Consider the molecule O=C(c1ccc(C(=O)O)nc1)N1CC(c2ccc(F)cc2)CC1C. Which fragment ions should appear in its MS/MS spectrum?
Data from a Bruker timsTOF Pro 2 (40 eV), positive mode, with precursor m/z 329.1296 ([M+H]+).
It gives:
Major [30-100%]	163.0922 [C11H12F+]
Moderate [5-30%]	109.0457 [C7H6F+],135.0615 [C9H8F+],164.0517 [C9H7FNO+],206.0983 [C12H13FNO+]
Minor [0-5%]	123.0609 [C8H8F+],146.0405 [C9H5FN+],161.0756 [C11H10F+]
CCS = 186.1
